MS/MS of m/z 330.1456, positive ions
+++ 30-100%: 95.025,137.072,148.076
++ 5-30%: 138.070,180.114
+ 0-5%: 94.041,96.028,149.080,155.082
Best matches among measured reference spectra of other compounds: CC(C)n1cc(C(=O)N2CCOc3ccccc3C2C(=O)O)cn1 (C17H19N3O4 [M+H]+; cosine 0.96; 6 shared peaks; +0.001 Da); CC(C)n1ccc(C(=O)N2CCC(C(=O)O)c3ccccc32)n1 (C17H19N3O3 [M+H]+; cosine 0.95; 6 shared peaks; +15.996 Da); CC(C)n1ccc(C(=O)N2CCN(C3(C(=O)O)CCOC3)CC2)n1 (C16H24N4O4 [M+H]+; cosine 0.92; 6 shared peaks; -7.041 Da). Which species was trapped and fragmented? [M+H]+. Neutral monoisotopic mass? 329.1376. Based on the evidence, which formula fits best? C17H19N3O4. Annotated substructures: carboxylic acid, amide, benzene ring, imidazole. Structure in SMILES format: CC(C)n1cnc(C(=O)N2CCOc3ccccc3C2C(=O)O)c1. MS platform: Bruker timsTOF Pro 2. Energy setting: 40 eV. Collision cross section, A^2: 178.1.
